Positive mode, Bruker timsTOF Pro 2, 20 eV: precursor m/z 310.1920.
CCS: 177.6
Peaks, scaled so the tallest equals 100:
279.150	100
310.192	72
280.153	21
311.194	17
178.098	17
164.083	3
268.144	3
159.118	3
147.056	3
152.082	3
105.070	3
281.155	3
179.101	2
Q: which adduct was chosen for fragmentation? [M+H]+
Which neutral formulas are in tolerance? C19H23N3O (+2.0 ppm), C18H28ClNO (-3.9 ppm), C11H27N5O3S (+4.1 ppm), C14H23F4N3 (+6.2 ppm), C12H28N3O4P (+9.6 ppm); 16 CHNOPSFCl formulas within 10 ppm
Formula: C19H23N3O
NEUTRAL_LOSSES: CH5N (methylamine) to 279.150
Which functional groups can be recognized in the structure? amide; benzene ring; pyridine; pyrrolidine
What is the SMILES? CNC(=O)c1cccnc1N1CC(c2ccccc2C)CC1C
Compound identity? N-methyl-2-[2-methyl-4-(2-methylphenyl)pyrrolidin-1-yl]pyridine-3-carboxamide
